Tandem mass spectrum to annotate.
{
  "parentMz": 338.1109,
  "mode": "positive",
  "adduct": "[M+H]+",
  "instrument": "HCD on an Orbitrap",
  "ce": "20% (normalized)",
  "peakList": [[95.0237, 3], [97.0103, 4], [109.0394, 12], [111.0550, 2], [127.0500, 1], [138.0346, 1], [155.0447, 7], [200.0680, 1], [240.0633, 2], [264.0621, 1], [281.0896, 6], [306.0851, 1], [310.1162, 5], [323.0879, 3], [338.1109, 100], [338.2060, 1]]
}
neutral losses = CO (carbon monoxide) to 310.1162
formula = C16H14F3N3O2
rdbe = 10
smiles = COc1nccc(C(=O)N2CCC(C(F)(F)F)c3ccccc32)n1
